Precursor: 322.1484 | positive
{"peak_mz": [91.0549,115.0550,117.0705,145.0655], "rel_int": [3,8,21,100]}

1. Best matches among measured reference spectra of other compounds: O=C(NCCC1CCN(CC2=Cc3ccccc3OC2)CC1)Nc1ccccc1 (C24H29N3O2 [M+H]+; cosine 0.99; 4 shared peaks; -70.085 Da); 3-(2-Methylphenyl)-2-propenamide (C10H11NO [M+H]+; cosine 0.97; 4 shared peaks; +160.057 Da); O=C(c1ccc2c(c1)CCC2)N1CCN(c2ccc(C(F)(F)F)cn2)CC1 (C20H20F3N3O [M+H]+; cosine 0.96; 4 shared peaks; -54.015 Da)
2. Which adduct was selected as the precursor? [M+H]+
3. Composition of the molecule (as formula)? C17H23NO3S
4. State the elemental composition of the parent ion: C17H24NO3S+
5. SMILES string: CC(CS(C)(=O)=O)N(C(=O)c1ccc2c(c1)CCC2)C1CC1
6. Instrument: Bruker timsTOF Pro 2
7. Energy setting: 40 eV
